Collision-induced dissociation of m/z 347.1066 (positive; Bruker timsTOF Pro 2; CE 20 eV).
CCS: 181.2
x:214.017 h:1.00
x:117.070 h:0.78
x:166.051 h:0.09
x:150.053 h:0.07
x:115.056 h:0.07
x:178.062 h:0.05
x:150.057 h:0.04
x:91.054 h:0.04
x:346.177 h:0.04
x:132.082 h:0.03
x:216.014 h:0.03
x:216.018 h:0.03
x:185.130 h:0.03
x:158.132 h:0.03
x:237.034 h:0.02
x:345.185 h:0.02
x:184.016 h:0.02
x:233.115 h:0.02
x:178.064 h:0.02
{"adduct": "[M+H]+", "candidate_formulas": "C16H16FN4O2P (-0.5 ppm), C17H18N2O4S (+1.7 ppm), C14H17ClF2N4O2 (-4.3 ppm), C16H21Cl2FN2O (-6.3 ppm), C10H23N2O7PS (+8.6 ppm); 93 CHNOPSFCl formulas within 10 ppm", "formula": "C17H18N2O4S", "groups": "methoxy, sulfonamide, carbamate, benzene ring", "name": "methyl N-{4-[({bicyclo[4.2.0]octa-1,3,5-trien-7-yl}methyl)sulfamoyl]phenyl}carbamate", "smiles": "COC(=O)Nc1ccc(S(=O)(=O)NCC2Cc3ccccc32)cc1"}
